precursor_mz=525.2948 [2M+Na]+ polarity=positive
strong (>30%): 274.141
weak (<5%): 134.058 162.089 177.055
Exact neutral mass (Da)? 251.1521
What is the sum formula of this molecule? C14H21NO3
Fragment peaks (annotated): 274.141 C14H21NNaO3+; 134.058 C6H9NNaO+
Proposed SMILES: O=C(O)CC1(NC(=O)C2CC=CC2)CCCCC1
Instrument: Bruker timsTOF Pro 2
Energy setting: stepped 20/40/60 eV
Collision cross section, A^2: 225.7
